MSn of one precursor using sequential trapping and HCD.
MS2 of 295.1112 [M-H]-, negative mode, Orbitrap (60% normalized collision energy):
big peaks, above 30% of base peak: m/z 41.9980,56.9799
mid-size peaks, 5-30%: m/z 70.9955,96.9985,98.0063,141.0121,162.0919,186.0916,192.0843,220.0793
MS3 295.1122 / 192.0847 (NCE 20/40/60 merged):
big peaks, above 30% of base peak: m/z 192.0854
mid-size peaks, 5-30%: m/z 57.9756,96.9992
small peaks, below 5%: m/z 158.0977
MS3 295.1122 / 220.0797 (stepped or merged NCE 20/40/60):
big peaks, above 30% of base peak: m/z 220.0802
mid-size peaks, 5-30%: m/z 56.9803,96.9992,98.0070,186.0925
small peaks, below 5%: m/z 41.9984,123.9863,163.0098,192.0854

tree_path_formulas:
C14H19N2O3S-, minus C3H5NO3 gives C11H14NS-
C14H19N2O3S-, minus C2H5NO2 gives C12H14NOS-
Give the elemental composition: C14H20N2O3S. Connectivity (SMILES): COC1(C(=O)Nc2csc(C(N)=O)c2)CCCCCC1.
